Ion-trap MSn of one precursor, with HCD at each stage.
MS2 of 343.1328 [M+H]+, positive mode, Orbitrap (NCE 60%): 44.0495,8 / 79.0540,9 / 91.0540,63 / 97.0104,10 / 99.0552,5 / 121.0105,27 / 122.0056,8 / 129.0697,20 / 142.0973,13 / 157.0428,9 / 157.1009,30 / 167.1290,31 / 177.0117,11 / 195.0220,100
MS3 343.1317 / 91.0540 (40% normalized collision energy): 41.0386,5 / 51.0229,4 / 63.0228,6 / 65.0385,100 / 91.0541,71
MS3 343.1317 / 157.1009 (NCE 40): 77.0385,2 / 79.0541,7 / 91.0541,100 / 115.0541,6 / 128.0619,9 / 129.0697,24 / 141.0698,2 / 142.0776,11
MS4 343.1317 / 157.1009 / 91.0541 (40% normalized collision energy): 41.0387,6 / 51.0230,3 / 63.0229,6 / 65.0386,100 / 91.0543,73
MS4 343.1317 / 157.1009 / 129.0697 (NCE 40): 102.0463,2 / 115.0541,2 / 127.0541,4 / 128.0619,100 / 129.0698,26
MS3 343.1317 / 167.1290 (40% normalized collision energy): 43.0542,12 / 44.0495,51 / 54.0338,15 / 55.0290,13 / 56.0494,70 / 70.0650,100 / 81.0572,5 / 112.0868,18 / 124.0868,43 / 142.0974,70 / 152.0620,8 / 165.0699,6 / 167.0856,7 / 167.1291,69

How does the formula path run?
C16H19N6OS+, minus C8H4N2OS gives C8H15N4+
Formula	C16H18N6OS
Name	5-[3-(PROPAN-2-YL)-5H,6H,7H,8H-[1,2,4]TRIAZOLO[4,3-A]PYRAZINE-7-CARBONYL]-3-(THIOPHEN-2-YL)-1H-PYRAZOLE
Smiles	CC(C)c1nnc2n1CCN(C(=O)c1cc(-c3cccs3)[nH]n1)C2
